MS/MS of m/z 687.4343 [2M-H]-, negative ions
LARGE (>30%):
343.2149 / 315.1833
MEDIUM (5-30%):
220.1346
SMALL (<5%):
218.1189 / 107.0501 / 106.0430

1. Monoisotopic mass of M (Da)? 344.2212
2. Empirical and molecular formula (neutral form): C19H28N4O2
3. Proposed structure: CCn1c(C)nnc1CN(Cc1cccc(O)c1)C1CCC(O)CC1
4. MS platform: Bruker timsTOF Pro 2
5. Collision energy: 60 eV
6. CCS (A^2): 261.0
